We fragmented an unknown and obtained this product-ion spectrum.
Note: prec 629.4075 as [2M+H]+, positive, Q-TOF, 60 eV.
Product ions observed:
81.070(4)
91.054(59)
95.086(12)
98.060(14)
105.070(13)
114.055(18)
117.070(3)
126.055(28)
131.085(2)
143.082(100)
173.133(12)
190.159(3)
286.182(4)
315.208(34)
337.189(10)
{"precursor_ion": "C38H53N4O4+", "fragments": "315.208 C19H27N2O2+; 143.082 C6H11N2O2+; 91.054 C7H7+", "diagnostic_ions": "91.054 = benzyl/tropylium", "formula": "C19H26N2O2", "smiles": "C1CC(=O)NCC1C(=O)NC1CCCCC1Cc1ccccc1"}
